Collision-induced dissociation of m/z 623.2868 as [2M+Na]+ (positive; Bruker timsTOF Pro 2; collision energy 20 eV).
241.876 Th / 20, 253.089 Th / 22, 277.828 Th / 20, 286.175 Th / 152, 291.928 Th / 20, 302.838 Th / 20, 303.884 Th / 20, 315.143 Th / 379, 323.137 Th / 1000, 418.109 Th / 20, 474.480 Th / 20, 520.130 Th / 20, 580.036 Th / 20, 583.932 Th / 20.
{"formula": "C17H20N2O3"}
